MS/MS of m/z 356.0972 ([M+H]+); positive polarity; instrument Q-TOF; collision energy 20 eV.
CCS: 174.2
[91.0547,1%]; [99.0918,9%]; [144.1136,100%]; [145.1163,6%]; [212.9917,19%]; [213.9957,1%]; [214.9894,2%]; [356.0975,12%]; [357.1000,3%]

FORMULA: C15H22BrN3O2
SMILES: CC(CO)(c1ccc(Br)cc1)N1CCN(CC(N)=O)CC1
